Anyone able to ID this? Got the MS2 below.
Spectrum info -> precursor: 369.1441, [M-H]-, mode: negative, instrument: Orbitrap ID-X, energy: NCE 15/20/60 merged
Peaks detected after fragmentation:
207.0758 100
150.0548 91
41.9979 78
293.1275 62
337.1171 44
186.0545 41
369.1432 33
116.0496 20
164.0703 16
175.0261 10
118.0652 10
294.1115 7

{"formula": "C20H22N2O5", "smiles": "C(=O)(OC)C(Cc1ccccc1)NC(=O)CNC(=O)c1ccc(OC)cc1"}
